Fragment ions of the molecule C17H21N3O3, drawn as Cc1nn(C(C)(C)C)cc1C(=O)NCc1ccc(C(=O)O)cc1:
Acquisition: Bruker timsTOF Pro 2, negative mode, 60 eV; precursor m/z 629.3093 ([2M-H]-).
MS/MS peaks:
above 30% of base peak	214.098
5-30%	81.045; 180.114; 270.160; 314.150
